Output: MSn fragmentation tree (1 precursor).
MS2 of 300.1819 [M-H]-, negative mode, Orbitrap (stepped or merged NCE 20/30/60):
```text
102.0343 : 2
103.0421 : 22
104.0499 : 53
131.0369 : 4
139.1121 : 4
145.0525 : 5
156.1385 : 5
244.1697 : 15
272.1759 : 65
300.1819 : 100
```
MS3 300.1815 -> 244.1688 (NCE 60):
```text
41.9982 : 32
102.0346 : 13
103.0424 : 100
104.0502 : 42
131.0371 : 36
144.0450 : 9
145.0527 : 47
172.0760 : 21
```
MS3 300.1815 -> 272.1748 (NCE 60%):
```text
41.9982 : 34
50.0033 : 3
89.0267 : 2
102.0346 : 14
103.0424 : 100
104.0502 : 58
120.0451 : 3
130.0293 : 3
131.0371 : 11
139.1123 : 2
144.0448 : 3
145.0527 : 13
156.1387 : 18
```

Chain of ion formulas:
C16H22N5O- -(N2)-> C16H22N3O-
{"formula": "C16H23N5O", "name": "3,5,5-trimethyl-N-[2-(1H-tetraazol-5-yl)phenyl]hexanamide", "smiles": "CC(C)(C)CC(C)CC(=O)Nc1ccccc1-c1nn[nH]n1"}
